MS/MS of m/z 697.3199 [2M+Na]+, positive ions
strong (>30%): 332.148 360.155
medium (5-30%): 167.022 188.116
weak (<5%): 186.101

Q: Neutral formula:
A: C17H19N7O
Q: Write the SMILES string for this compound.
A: Cc1cnn(CC2CCCN2C(=O)c2ccccc2-n2cnnn2)c1
Q: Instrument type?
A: Bruker timsTOF Pro 2
Q: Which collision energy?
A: stepped 20/40/60 eV
Q: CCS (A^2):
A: 249.1
